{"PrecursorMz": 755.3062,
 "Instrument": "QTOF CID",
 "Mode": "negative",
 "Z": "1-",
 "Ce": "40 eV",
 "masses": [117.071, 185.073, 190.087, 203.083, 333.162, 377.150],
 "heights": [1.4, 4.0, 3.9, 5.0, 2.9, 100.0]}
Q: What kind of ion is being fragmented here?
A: [2M-H]-
Q: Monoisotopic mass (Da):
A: 378.1580
Q: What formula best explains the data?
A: C22H22N2O4
Q: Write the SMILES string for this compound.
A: O=C(O)C1CN(C(=O)CN2C(=O)CCc3ccccc32)CC1c1ccccc1
